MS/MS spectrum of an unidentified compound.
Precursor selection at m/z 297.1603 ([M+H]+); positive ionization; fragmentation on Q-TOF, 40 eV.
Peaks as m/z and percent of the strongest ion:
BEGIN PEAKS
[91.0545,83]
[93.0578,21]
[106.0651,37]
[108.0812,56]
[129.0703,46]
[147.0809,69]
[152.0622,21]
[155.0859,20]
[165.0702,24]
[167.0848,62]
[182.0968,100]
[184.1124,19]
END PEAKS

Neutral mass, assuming [M+H]+: 297.1603 - 1.0073 = 296.1530 Da.
Against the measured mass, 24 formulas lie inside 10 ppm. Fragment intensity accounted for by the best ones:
C18H20N2O2 +1.8 ppm, 100%
C8H18F2N8O2 +3.2 ppm, 75%
C11H17FN8O +7.1 ppm, 100%
Tied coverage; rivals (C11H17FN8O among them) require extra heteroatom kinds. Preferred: C18H20N2O2, +1.8 ppm, RDBE 10.
So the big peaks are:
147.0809 C10H11O+, loss of C8H10N2O
129.0703 C10H9+, loss of C8H12N2O2
108.0812 C7H10N+, loss of C11H11NO2
106.0651 C7H8N+, loss of C11H13NO2
93.0578 C6H7N+, loss of C12H14NO2
91.0545 C7H7+, loss of C11H14N2O2; benzyl/tropylium
Structural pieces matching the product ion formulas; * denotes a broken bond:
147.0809 *C(=O)CCCc1ccccc1
108.0812 *Nc1ccc(C)c(*)c1
106.0651 *Nc1ccc(C)c(*)c1
91.0545 *Cc1ccccc1
Compound: Cc1ccc(NC(=O)CCCc2ccccc2)cc1C(N)=O; Formula: C18H20N2O2
